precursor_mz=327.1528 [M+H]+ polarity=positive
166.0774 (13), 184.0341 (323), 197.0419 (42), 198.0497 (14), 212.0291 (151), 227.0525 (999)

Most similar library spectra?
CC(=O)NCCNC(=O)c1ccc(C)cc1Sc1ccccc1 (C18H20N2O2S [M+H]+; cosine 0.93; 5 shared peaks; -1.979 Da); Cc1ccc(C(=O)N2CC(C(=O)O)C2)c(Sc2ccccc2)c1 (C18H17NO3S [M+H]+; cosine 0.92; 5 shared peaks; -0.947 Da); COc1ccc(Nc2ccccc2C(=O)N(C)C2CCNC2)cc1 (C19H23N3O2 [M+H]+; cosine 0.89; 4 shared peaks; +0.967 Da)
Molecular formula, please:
C19H22N2OS
Inferred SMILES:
Cc1ccc(Sc2ccccc2C(=O)N2CCN(C)CC2)cc1
Instrument:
Orbitrap ID-X
Energy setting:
NCE 60%
